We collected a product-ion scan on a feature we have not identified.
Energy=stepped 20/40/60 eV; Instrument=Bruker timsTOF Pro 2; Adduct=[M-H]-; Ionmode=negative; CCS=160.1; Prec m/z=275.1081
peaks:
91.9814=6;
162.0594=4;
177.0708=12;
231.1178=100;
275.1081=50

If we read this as [M-H]-, the neutral should be 275.1081 + 1.0073 = 276.1154 Da.
10 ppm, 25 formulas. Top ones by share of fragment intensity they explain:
C10H18FN4O2P +0.9 ppm, 100%
C9H14F2N6O2 +2.7 ppm, 95%
C7H19F2N4O3P -3.3 ppm, 100%
C11H20N2O4S +3.6 ppm, 100%
C12H21O5P +9.8 ppm, 100%
The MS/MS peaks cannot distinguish C11H20N2O4S from C12H21O5P. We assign C11H20N2O4S (+3.6 ppm error, RDBE 3).
Observed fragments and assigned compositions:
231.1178 C10H19N2O2S-, loss of carbon dioxide (CO2)
177.0708 C6H13N2O2S-, loss of C5H6O2
162.0594 C6H12NO2S-, loss of C5H7NO2
91.9814 CH2NO2S-, loss of C10H17NO2
These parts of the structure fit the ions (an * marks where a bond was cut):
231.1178 *C1CCN(S(=O)(=O)N2CCCC(C)C2)C1
177.0708 *N(*)S(=O)(=O)N1CCCC(C)C1
162.0594 *S(=O)(=O)N1CCCC(C)C1
Structure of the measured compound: 1-[(3-methylpiperidin-1-yl)sulfonyl]pyrrolidine-3-carboxylic acid, C11H20N2O4S, CC1CCCN(S(=O)(=O)N2CCC(C(=O)O)C2)C1.
